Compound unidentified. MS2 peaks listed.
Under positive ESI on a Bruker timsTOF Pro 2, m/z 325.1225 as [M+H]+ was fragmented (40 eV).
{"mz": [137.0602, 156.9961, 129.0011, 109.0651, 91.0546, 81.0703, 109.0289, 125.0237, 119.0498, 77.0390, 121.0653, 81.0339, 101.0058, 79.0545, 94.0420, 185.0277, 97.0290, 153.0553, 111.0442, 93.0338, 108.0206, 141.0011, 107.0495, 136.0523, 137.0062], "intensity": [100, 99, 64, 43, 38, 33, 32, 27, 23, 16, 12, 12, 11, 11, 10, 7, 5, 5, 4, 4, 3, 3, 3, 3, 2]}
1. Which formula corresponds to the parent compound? C15H20N2O4S
2. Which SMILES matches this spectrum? Cc1cc(C)nn1S(=O)(=O)c1cc(OCC)ccc1OCC
3. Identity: 1-(2,5-diethoxybenzenesulfonyl)-3,5-dimethyl-1H-pyrazole
